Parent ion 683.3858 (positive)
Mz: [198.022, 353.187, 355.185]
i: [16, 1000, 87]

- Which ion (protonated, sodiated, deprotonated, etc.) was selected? [2M+Na]+
- Enter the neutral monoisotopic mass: 330.1977
- Proposed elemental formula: C16H30N2O3S
- Compute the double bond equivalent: 3
- Write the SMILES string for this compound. CC(CCC1CCCCC1)NC(=O)NCC1CCS(=O)(=O)C1
- Instrument: Bruker timsTOF Pro 2
- Collision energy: 60 eV
- Collision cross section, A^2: 264.2
